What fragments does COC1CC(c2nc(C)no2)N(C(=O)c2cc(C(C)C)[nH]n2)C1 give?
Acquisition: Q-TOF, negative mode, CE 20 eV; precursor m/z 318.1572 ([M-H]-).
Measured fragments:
over 30%: 202.0985 [C11H12N3O-] 234.1243 [C12H16N3O2-] 318.1581 [C15H20N5O3-] | 5 to 30%: 109.0780 [C6H9N2-] 137.0715 [C7H9N2O-] 152.0815 [C7H10N3O-] 174.1026 [C10H12N3-] 286.1303 [C14H16N5O2-] | up to 5%: 123.0567 [C6H7N2O-] 134.0710 [C7H8N3-] 150.0664 [C7H8N3O-] 203.1080
